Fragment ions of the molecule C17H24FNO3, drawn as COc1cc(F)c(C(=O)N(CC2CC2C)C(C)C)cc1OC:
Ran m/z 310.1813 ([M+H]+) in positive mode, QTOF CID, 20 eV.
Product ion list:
183.0460 999 C9H8FO3+
200.0727 54 C9H11FNO3+
242.1194 168 C12H17FNO3+
268.1352 94 C14H19FNO3+
310.1815 606 C17H25FNO3+
